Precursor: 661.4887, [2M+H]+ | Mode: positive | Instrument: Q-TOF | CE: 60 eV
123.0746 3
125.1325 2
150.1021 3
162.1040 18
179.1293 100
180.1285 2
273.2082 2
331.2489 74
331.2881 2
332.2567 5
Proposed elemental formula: C19H30N4O
Main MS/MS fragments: 331.2489 C19H31N4O+, 179.1293 C9H15N4+, 162.1040 C9H12N3+
Annotation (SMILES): C1CC(CC(=O)NCc2nnc(C3CC3)n2C2CC2)CCC1(C)C
